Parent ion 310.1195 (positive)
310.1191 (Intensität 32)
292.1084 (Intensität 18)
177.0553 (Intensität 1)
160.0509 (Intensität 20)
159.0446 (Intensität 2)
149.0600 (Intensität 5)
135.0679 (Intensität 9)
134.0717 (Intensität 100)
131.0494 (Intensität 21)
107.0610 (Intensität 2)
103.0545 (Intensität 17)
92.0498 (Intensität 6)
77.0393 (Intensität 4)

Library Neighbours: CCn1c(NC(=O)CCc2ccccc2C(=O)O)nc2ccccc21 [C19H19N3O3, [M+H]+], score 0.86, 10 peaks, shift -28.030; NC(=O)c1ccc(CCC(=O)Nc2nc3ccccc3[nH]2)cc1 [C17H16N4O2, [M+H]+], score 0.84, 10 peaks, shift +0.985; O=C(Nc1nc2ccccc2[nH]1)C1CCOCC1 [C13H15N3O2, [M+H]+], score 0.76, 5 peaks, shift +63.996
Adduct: [M+H]+
Formula: C17H15N3O3
Fragments: 292.1084 C17H14N3O2+, 160.0509 C8H6N3O+, 134.0717 C7H8N3+, 131.0494 C9H7O+, 103.0545 C8H7+
Diagnostic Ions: 77.0393 = phenyl
Smiles: O=C(CCc1ccccc1C(=O)O)Nc1nc2ccccc2[nH]1
Instrument: Bruker timsTOF Pro 2
Collision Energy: stepped 20/40/60 eV
Ccs: 171.1
